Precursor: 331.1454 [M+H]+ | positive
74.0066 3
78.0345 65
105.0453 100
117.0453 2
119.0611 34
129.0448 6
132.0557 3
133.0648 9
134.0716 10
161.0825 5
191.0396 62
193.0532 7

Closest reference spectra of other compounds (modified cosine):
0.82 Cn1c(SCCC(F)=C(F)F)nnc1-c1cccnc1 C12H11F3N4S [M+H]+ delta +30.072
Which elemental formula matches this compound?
C14H18N8S
Molecular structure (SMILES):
CCCCn1nnnc1CSc1nnc(-c2cccnc2)n1C
Annotated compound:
3-(5-{[(1-butyl-1H-1,2,3,4-tetrazol-5-yl)methyl]sulfanyl}-4-methyl-4H-1,2,4-triazol-3-yl)pyridine
Instrument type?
Bruker timsTOF Pro 2
CE:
60 eV
Collision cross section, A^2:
181.6
